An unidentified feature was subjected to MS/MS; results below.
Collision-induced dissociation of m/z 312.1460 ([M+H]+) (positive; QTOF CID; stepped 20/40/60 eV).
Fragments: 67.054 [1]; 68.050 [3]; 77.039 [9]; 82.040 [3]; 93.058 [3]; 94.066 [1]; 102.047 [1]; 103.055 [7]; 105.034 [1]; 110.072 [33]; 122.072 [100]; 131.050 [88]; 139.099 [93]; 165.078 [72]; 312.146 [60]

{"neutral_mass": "311.1382", "fragments": "165.078 C7H9N4O+; 139.099 C6H11N4+; 131.050 C9H7O+; 122.072 C6H8N3+; 110.072 C5H8N3+", "formula": "C16H17N5O2", "rdbe": "11", "groups": "urea, benzene ring, furan", "smiles": "O=C(NCc1cc2ccccc2o1)NCc1nnc2n1CCC2"}
